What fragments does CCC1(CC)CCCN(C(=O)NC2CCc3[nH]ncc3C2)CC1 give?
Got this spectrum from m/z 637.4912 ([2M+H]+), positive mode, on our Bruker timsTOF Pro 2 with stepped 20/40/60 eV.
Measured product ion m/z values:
BIG PEAKS [30-100%] at m/z 319.2504.
MID-SIZE PEAKS [5-30%] at m/z 182.1551, 156.1758.
Ion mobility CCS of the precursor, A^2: 264.1
